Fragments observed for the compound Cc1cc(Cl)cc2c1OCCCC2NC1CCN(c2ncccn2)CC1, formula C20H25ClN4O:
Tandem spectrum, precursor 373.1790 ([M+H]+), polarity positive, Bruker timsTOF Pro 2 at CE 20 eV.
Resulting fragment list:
162.1034[13%] C9H12N3+; 179.1300[34%] C9H15N4+; 195.0580[100%] C11H12ClO+; 373.1792[6%] C20H26ClN4O+
